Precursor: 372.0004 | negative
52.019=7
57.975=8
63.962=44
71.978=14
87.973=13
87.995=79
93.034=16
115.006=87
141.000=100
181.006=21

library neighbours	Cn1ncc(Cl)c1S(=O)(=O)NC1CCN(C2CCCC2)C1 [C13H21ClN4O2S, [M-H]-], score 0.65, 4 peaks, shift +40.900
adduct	[M-H]-
neutral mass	373.0070
formula	C12H12ClN5O3S2
smiles	Cn1ncc(Cl)c1C(=O)NC(=S)NNS(=O)(=O)c1ccccc1
instrument	Orbitrap ID-X
collision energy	NCE 60%
